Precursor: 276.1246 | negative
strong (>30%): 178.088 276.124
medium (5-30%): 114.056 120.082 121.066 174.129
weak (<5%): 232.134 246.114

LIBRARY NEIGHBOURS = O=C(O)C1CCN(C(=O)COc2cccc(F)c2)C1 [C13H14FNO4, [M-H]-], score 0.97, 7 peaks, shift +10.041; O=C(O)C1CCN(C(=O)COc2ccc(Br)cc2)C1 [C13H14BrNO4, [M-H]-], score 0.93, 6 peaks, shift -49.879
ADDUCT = [M-H]-
FORMULA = C15H19NO4
SMILES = C(Oc1ccc(C)c(C)c1)C(=O)N1CCC(C(=O)O)C1
INSTRUMENT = Bruker timsTOF Pro 2
COLLISION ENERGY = 20 eV
